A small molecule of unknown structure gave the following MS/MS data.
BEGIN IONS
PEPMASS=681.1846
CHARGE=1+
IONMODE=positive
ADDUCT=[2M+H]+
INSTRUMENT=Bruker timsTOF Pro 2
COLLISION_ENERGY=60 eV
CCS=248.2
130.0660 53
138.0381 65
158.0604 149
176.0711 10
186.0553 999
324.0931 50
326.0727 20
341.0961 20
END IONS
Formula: C18H16N2O3S
Rdbe: 12
Groups: amide, benzene ring
Name: N-(4-methanesulfinylphenyl)-5-(4-methylphenyl)-1,3-oxazole-4-carboxamide
Smiles: Cc1ccc(-c2ocnc2C(=O)Nc2ccc(S(C)=O)cc2)cc1
